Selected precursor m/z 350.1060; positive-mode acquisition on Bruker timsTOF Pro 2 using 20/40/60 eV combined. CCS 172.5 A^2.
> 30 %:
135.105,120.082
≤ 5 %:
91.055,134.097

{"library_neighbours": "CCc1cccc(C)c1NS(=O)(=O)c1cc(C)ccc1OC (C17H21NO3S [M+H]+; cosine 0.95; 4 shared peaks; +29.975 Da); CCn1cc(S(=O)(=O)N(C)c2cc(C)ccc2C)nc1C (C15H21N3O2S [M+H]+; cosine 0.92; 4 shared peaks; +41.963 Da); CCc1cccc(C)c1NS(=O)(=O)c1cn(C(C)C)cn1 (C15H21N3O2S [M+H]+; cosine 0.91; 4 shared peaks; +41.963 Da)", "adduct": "[M+H]+", "formula": "C17H19NO5S", "fragments": "135.105 C9H13N+; 120.082 C8H10N+; 91.055 C7H7+", "diagnostic_ions": "91.055 = benzyl/tropylium", "groups": "carboxylic acid, aniline nitrogen, sulfonamide, benzene ring", "smiles": "CCc1ccccc1N(C)S(=O)(=O)c1ccc(OCC(=O)O)cc1"}
